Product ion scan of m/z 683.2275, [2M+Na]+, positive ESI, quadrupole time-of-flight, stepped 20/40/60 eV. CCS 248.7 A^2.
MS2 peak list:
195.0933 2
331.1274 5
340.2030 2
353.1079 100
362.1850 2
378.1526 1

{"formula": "C18H16F2N2O2", "groups": "amide; lactam; benzene ring; aryl fluoride", "smiles": "O=C(Cc1ccccc1F)NC1CCN(c2ccccc2F)C1=O"}
